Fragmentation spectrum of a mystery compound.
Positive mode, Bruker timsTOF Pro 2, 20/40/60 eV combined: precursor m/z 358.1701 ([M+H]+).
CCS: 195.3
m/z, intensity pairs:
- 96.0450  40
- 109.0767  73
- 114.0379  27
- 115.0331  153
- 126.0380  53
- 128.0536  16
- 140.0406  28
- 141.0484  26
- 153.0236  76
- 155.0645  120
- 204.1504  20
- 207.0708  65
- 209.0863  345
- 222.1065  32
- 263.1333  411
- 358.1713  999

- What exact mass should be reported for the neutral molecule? 357.1623
- Composition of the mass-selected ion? C18H24N5OS+
- Fragment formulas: 263.1333 C13H19N4S+, 209.0863 C9H13N4S+, 207.0708 C9H11N4S+, 153.0236 C5H5N4S+, 96.0450 C5H6NO+
- Fragment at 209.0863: C9H13N4S+
- How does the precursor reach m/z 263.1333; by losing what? C5H5NO
- Top-ranked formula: C18H23N5OS
- Rings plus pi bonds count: 10
- What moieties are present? aniline nitrogen, pyridine, piperidine, imidazole
- Structure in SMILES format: CC(C)(C)c1cn2nc(N3CCC(Oc4ccccn4)CC3)sc2n1
